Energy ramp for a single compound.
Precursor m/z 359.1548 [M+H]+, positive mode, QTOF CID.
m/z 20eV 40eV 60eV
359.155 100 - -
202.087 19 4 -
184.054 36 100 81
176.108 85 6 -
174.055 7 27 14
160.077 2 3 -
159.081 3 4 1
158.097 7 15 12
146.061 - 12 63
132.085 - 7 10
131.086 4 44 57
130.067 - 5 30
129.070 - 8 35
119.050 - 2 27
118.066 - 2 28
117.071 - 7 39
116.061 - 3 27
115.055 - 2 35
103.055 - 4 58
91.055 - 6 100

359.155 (C18H23N4O2S+) rules the low-energy spectrum, and 91.055 (C7H7+) rules the high-energy one.
1. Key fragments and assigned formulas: 202.087 C12H12NO2+; 184.054 C7H10N3OS+; 176.108 C11H14NO+; 174.055 C10H8NO2+; 158.097 C11H12N+; 146.061 C9H8NO+; 131.086 C10H11+; 130.067 C9H8N+
2. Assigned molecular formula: C18H22N4O2S
3. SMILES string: c12ccccc1C1(CCN(C(=O)Nc3nnc(CCCC)s3)C1)OC2
